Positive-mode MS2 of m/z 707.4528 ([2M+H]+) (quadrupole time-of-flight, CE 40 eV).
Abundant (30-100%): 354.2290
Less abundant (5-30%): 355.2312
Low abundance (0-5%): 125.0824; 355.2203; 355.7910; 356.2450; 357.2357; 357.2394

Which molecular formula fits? C20H27N5O
SMILES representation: O=C(NCCc1ccc(C2CCCCC2)cc1)N1CCn2ncnc2C1
